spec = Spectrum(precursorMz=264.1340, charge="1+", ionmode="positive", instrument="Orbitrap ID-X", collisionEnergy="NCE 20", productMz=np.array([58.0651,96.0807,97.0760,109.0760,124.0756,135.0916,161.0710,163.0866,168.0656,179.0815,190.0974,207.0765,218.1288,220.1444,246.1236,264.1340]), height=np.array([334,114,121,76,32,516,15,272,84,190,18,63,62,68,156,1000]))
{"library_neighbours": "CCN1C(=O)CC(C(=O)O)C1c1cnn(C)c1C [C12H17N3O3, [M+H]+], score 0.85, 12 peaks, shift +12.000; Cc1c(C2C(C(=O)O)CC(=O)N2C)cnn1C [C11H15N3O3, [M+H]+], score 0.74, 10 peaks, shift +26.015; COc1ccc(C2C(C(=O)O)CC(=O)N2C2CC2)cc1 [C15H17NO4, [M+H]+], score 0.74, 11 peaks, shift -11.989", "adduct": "[M+H]+", "neutral_mass": "263.1270", "formula": "C13H17N3O3", "precursor_ion": "C13H18N3O3+", "fragments": "246.1236 C13H16N3O2+; 179.0815 C9H11N2O2+; 168.0656 C8H10NO3+; 163.0866 C9H11N2O+; 135.0916 C8H11N2+; 97.0760 C5H9N2+; 96.0807 C6H10N+; 58.0651 C3H8N+", "neutral_losses": "H2O (water) to 246.1236", "groups": "carboxylic acid; lactam; pyrazole", "smiles": "Cc1c(C2C(C(=O)O)CC(=O)N2C2CC2)cnn1C"}
